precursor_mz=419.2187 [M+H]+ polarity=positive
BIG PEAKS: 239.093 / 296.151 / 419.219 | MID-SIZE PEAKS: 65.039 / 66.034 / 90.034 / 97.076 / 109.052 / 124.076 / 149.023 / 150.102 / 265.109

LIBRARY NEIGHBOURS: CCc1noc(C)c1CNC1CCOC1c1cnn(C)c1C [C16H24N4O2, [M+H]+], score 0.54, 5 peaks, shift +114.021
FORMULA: C23H26N6O2
SMILES: COc1ccccc1NC(=O)Nc1cccc(-c2ccc(N3CCN(C)CC3)nn2)c1
INSTRUMENT: Orbitrap ID-X, MSn scans merged into one pseudo-MS2
COLLISION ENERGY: merged NCE 20/40/45/60
